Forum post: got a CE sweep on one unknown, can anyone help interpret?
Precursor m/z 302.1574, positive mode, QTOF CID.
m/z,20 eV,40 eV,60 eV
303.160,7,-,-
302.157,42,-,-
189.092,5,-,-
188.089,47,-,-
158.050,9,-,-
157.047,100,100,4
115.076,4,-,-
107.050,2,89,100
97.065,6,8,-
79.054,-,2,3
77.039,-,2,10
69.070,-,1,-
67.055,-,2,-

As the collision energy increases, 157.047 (C8H7F2O+) gives way to 107.050 (C7H7O+) as the dominant ion.
Adduct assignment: [M+H]+. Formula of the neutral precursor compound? C15H21F2NO3. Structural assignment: CN(Cc1ccc(OC(F)F)cc1)C1(CO)CCOCC1.
